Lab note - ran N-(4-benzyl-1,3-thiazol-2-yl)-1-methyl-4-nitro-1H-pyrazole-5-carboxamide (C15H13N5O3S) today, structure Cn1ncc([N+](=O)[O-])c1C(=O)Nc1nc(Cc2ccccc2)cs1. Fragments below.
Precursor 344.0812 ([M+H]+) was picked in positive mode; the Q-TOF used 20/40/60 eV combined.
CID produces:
- intense: 344.082,83.024
- moderate: 266.034,190.056,189.048,154.026,138.997,131.073,130.066,109.041,80.037,79.029
- faint: 297.080,217.043,148.034,147.027,138.031,115.055,111.043,91.055
